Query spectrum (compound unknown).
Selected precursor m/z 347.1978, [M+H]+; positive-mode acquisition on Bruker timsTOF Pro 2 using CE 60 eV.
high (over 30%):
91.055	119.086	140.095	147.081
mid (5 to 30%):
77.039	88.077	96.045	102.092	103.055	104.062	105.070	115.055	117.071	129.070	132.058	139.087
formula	C19H26N2O4
groups	amide; lactam; methoxy; benzene ring
smiles	COCCN1CCCN(C(=O)C2CCc3cc(C)ccc3O2)CC1=O
name	1-(2-methoxyethyl)-4-(6-methyl-3,4-dihydro-2H-1-benzopyran-2-carbonyl)-1,4-diazepan-2-one
